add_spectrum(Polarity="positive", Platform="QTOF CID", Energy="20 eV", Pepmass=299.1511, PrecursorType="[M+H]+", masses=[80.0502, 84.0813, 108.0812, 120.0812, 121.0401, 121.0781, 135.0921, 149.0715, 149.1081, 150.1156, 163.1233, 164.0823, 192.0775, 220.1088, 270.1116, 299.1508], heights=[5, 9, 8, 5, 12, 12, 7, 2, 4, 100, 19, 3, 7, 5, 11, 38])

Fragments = 163.1233 C10H15N2+, 150.1156 C9H14N2+, 121.0401 C6H5N2O+
Formula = C16H18N4O2
Groups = tertiary amine, pyridine, furan
Smiles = CCC(c1ccncc1)N(C)Cc1nc(-c2ccoc2)no1
Name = {[3-(furan-3-yl)-1,2,4-oxadiazol-5-yl]methyl}(methyl)[1-(pyridin-4-yl)propyl]amine
